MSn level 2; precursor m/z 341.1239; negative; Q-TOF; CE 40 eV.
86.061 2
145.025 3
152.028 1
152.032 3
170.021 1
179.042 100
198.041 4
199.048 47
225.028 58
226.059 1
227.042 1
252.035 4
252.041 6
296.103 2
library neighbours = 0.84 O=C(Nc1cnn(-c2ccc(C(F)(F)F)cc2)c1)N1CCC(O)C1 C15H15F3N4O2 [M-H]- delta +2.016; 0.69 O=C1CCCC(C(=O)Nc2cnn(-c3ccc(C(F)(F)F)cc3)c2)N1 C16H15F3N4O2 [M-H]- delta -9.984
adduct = [M-H]-
formula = C15H17F3N4O2
fragments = 252.041 C11H5F3N3O-
smiles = C(O)C(C)N(C)C(=O)Nc1cnn(-c2ccc(C(F)(F)F)cc2)c1
